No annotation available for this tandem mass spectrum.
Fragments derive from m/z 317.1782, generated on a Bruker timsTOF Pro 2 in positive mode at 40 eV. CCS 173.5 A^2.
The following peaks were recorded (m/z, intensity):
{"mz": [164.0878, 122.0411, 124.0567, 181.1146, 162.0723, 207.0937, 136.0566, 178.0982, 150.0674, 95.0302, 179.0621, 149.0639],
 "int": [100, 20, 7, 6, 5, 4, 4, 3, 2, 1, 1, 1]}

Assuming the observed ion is [M+H]+, M is 317.1782 - 1.0073 = 316.1709 Da.
formula_candidates=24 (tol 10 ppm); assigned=C17H21FN4O; error=+3.1 ppm; rdbe=9
Fragment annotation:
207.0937 C11H12FN2O+, loss of C6H10N2
181.1146 C10H14FN2+, loss of C7H8N2O
164.0878 C10H11FN+, loss of C7H11N3O
162.0723 C10H9FN+, loss of C7H13N3O
136.0566 C8H7FN+, loss of C9H15N3O
124.0567 C7H7FN+, loss of C10H15N3O
122.0411 C7H5FN+, loss of C10H17N3O
Bond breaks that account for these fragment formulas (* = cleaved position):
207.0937 *C(=O)NC1CCN(c2ccccc2F)C1
181.1146 *NC1CCN(c2ccccc2F)C1
164.0878 *C1CCN(c2ccccc2F)C1
162.0723 *C1CCN(c2ccccc2F)C1
The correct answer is 3-[(1-cyanocyclobutyl)methyl]-1-[1-(2-fluorophenyl)pyrrolidin-3-yl]urea, C17H21FN4O, SMILES N#CC1(CNC(=O)NC2CCN(c3ccccc3F)C2)CCC1.
